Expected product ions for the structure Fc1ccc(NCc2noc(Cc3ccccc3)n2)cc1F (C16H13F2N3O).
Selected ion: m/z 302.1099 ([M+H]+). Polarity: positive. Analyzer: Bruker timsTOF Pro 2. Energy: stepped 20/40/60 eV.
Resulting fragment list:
[65.0387/4; 91.0544/100 "C7H7+"; 113.0201/6 "C6H3F2+"; 129.0389/16 "C6H5F2N+"; 137.0515/13; 140.0311/19 "C7H4F2N+"; 142.0471/9 "C7H6F2N+"; 147.0354/5; 155.0420/22; 157.0577/9; 164.0625/23; 167.0424/16; 182.0530/4 "C8H6F2N3+"; 184.0689/86 "C8H8F2N3+"; 284.1001/37 "C16H12F2N3+"; 302.1103/33 "C16H14F2N3O+"]
